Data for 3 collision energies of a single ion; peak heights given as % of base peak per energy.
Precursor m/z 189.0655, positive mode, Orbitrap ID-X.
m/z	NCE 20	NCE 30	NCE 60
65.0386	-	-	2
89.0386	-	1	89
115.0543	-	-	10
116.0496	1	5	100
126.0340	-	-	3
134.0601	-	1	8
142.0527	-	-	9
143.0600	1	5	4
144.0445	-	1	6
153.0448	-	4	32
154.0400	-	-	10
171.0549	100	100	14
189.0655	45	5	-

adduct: [M+H]+
fragments: 171.0549 C10H7N2O+, 153.0448 C10H5N2+, 89.0386 C7H5+
formula: C10H8N2O2
name: 2-(1H-pyrazol-4-yl)benzoic acid
smiles: O=C(O)c1ccccc1-c1cn[nH]c1
